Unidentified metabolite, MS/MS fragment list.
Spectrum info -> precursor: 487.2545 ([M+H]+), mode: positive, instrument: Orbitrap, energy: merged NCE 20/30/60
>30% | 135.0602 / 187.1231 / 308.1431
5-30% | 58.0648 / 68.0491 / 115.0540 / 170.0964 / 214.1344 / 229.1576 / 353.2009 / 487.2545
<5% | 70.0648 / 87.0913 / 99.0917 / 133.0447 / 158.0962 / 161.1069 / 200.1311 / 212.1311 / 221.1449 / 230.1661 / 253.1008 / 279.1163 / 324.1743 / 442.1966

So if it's [M+H]+, the molecule itself is 487.2545 - 1.0073 = 486.2472 Da.
87 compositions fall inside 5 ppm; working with C26H35FN4O2S (+1.5 ppm; RDBE 11).
Consistent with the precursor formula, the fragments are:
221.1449 C13H18FN2+, loss of C13H18N2O2S
214.1344 C13H16N3+, loss of C13H20FNO2S
187.1231 C12H15N2+, loss of C14H21FN2O2S
170.0964 C12H12N+, loss of C14H24FN3O2S
135.0602 C9H8F+, loss of C17H28N4O2S
115.0540 C9H7+, loss of C17H29FN4O2S
87.0913 C4H11N2+, loss of C22H25FN2O2S
68.0491 C4H6N+, loss of C22H30FN3O2S
58.0648 C3H8N+, loss of C23H28FN3O2S
Hence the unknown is CN(C)C1CN(C2CCc3cccc(F)c32)CC1c1ccc(N2CCN(S(C)(=O)=O)CC2)cc1, corresponding to C26H35FN4O2S.
